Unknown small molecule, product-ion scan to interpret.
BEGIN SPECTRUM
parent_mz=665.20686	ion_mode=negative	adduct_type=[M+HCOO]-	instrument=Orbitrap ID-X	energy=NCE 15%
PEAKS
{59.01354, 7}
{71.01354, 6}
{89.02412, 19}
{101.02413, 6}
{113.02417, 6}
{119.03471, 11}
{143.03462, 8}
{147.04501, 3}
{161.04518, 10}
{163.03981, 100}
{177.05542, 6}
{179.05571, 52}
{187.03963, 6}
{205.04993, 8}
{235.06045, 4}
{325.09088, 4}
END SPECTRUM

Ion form [M+HCOO]-; neutral M computed as 665.20686 - 44.9982 = 620.2087.
450 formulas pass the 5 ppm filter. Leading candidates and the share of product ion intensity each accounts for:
C27H36N6O7S2 -0.1 ppm, 100%
C38H28F4N2O2 -0.1 ppm, 100%
C30H36O14 -3.0 ppm, 99%
Equal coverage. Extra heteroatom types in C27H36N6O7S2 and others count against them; C30H36O14 stands (-3.0 ppm, RDBE 13).
Explaining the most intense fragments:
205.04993 C11H9O4-, loss of C20H28O12
179.05571 C6H11O6-, loss of C25H26O10
163.03981 C9H7O3-, loss of C22H30O13
161.04518 C6H9O5-, loss of C25H28O11
143.03462 C6H7O4-, loss of C25H30O12
119.03471 C4H7O4-, loss of C27H30O12
89.02412 C3H5O3-, loss of C28H32O13
Substructure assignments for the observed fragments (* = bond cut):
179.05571 *OC1OC(CO)C(O)C(O)C1O
161.04518 *C1OC(CO)C(O)C(O)C1O
119.03471 *OC(CO)C(O)C(*)O
Likely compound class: Lipids and lipid-like molecules > Prenol lipids > Terpene glycosides
These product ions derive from CC1=CC(=O)C2(OC3OC(C)C(O)C(OC(=O)C=Cc4ccccc4)C3O)C=COC(OC3OC(CO)C(O)C(O)C3O)C12, molecular formula C30H36O14.
